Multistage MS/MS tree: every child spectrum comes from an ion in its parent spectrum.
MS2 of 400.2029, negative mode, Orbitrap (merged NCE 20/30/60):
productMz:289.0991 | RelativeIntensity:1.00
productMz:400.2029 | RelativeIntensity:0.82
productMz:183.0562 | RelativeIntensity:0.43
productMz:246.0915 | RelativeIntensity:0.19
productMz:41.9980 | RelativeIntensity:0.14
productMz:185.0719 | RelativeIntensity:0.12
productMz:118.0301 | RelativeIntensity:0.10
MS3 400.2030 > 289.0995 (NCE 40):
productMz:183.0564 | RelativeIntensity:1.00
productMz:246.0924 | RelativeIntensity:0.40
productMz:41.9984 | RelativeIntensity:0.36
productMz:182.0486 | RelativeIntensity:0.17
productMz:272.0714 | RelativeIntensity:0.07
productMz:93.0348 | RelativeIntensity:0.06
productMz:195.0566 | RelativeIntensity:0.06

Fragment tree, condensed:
C25H26N3O2- -(C7H13N)-> C18H13N2O2-
adduct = [M-H]-
formula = C25H27N3O2
smiles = Cc1nc2ccccc2cc1C(=O)NC1CC2(CCN(C)CC2)Oc2ccccc21
